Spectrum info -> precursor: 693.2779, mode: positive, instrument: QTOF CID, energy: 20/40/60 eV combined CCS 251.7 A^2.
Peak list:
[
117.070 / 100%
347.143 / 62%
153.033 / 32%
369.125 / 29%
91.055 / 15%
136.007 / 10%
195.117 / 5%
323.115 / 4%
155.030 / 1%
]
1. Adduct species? [2M+H]+
2. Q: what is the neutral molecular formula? C18H22N2O3S
3. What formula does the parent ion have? C36H45N4O6S2+
4. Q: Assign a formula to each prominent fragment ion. 195.117 C15H15+, 136.007 C3H6NO3S+, 117.070 C9H9+, 91.055 C7H7+
5. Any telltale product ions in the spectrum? 91.055 = benzyl/tropylium
6. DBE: 9
7. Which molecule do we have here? N-(1,3-diphenylpropyl)-2-sulfamoylpropanamide
8. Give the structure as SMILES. CC(C(=O)NC(CCc1ccccc1)c1ccccc1)S(N)(=O)=O
